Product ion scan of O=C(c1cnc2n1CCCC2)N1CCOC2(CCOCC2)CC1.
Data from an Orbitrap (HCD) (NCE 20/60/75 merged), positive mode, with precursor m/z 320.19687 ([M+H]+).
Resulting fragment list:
320.19709(100%) = C17H26N3O3+; 290.18688(14%) = C16H24N3O2+; 167.08173(16%); 149.07103(18%) = C8H9N2O+; 123.09171(15%) = C7H11N2+; 122.08390(12%) = C7H10N2+; 100.03931(8%) = C4H6NO2+; 56.04951(11%) = C3H6N+
